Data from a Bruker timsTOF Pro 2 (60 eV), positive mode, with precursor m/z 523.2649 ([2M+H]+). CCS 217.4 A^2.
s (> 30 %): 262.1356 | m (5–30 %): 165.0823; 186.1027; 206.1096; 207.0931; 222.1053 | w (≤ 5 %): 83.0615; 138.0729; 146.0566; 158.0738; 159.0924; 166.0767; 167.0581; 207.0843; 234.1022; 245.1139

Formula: C14H16FN3O. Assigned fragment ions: 186.1027 C11H12N3+. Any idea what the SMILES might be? CCC(=O)Nc1ccc(-n2nc(C)cc2C)c(F)c1.
